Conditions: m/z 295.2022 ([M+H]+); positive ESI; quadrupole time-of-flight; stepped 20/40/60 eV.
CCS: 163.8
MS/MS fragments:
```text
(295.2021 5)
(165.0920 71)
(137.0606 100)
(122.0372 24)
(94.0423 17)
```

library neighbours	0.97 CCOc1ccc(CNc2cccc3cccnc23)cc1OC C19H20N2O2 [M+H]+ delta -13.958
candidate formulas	C16H26N2O3 (+2.0 ppm), C11H27ClN6O (+4.9 ppm), C13H30N2O3S (-9.5 ppm); 13 CHNOPSFCl formulas within 10 ppm
formula	C16H26N2O3
smiles	CCOc1ccc(CNCC2CN(C)CCO2)cc1OC
